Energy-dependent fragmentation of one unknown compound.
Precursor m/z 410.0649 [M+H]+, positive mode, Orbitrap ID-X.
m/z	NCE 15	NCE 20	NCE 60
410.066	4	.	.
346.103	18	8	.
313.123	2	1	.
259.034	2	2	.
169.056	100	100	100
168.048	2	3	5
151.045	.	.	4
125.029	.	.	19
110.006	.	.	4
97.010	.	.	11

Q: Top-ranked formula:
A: C17H16FN3O4S2
Q: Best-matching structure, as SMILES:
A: O=c1[nH]ccc2cc(F)c(NS(=O)(=O)c3ccc(N4CCC(O)C4)s3)cc12
